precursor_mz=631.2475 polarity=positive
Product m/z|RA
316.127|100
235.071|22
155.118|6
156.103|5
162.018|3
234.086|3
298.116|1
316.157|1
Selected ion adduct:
[2M+H]+
State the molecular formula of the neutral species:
C14H16F3N3O2
Which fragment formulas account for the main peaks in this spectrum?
316.127 C14H17F3N3O2+; 155.118 C8H15N2O+
Assigned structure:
O=C(NC1CN(C(=O)c2c[nH]c(C(F)(F)F)c2)C1)C1CCC1
Identified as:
N-{1-[5-(trifluoromethyl)-1H-pyrrole-3-carbonyl]azetidin-3-yl}cyclobutanecarboxamide
Instrument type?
Bruker timsTOF Pro 2
Which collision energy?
40 eV
CCS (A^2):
231.6
